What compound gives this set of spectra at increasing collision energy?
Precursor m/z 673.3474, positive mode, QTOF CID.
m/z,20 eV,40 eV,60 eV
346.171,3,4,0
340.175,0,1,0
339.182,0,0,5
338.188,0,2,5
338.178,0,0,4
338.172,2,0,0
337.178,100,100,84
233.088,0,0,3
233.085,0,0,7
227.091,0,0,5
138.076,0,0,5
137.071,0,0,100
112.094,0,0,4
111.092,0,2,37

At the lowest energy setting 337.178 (C18H21N6O+) is the base peak; at the highest, 137.071 (C7H9N2O+) is.
ADDUCT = [2M+H]+
FORMULA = C18H20N6O
SMILES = Cc1nn(C)c(C)c1C(=O)Nc1cccc(-c2nc(C3CC3)n[nH]2)c1
